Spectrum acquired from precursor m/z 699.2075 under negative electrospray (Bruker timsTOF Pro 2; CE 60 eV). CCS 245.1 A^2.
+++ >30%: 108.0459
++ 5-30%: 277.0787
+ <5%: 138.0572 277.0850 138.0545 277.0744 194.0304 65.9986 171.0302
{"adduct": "[2M-H]-", "formula": "C17H16F2N2O4", "fragments": "108.0459 C6H6NO-", "smiles": "O=C(O)CCN(Cc1cccc(F)c1F)C(=O)c1cc(C2CC2)on1"}
